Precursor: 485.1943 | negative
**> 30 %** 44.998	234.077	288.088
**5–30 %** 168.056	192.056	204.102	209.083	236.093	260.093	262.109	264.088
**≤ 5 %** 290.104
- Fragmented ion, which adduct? [M+HCOO]-
- Formula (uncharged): C25H24N6O2
- Write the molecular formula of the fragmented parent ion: C26H25N6O4-
- Interpreted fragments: 290.104 C16H12N5O-, 288.088 C16H10N5O-
- Any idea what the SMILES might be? CCOc1cccc(CNC(=O)CCc2nnc3c4cc(-c5ccccc5)nn4ccn23)c1
- MS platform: Orbitrap ID-X
- Collision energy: 60% (normalized)
